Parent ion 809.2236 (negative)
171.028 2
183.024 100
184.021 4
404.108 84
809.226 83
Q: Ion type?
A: [2M-H]-
Q: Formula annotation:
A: C19H20FN3O4S
Q: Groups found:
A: amide, lactam, sulfonamide, benzene ring, aryl fluoride
Q: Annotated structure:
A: NS(=O)(=O)c1cccc(N2CC(C(=O)NCCc3ccc(F)cc3)CC2=O)c1
Q: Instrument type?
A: Bruker timsTOF Pro 2
Q: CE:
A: 20 eV
Q: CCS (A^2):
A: 266.3
